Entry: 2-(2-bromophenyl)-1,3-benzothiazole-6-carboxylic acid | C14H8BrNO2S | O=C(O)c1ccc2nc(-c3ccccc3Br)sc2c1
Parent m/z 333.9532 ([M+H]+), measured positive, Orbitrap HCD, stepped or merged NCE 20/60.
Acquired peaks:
TALL (30-100%) at m/z 238.032 [C14H8NOS+], 333.953 [C14H9BrNO2S+].
MEDIUM (5-30%) at m/z 109.010, 209.029 [C13H7NS+], 210.037 [C13H8NS+], 211.045 [C13H9NS+], 255.034 [C14H9NO2S+].
